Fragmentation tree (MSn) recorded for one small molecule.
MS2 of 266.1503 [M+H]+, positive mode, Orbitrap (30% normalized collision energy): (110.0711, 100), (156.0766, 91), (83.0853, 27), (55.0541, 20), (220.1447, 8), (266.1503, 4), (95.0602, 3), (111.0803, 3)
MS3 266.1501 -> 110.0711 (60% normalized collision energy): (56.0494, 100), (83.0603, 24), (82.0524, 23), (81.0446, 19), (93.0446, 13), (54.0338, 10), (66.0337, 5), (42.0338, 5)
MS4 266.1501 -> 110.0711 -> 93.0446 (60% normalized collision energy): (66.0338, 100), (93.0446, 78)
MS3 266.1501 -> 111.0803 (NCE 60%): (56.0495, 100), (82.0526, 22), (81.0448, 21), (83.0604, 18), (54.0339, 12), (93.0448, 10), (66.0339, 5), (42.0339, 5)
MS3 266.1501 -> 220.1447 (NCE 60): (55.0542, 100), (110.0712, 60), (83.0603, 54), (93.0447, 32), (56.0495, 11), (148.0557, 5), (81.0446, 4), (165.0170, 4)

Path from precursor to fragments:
C13H20N3O3+ -(C8H12O3)-> C5H8N3+ -(H3N)-> C5H5N2+
C13H20N3O3+ -(C6H9N3O2)-> C7H11O+
C13H20N3O3+ -(CH2O2)-> C12H18N3O+
- Elemental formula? C13H19N3O3
- Structure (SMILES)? CC1(C)CC(C(=O)NC(Cc2cnc[nH]2)C(=O)O)C1
